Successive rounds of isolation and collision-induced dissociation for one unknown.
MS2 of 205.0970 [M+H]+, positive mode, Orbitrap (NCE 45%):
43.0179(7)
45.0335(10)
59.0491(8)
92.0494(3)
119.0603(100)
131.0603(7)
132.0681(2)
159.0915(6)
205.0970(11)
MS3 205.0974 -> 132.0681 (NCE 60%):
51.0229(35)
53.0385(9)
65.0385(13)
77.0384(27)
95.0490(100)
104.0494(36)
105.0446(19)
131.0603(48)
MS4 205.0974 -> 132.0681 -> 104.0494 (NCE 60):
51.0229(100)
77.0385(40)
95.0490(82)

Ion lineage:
C11H13N2O2+ -(C3H5O2)-> C8H8N2+ -(CH2N)-> C7H6N+
{"formula": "C11H12N2O2", "smiles": "CC(Cn1cnc2ccccc21)C(=O)O"}
